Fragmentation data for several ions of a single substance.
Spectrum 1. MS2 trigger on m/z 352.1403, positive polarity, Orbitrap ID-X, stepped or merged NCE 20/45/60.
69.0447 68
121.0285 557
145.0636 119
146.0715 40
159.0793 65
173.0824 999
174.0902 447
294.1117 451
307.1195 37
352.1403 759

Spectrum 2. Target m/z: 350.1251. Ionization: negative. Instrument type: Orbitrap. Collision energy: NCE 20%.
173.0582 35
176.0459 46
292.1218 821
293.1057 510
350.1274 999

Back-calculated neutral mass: 351.1330 from 352.1403 as [M+H]+, 351.1324 from 350.1251 as [M-H]-.
FORMULA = C18H17N5O3
SMILES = NC(=O)COc1ccc(C(=O)NCc2ccnc(-n3ccnc3)c2)cc1
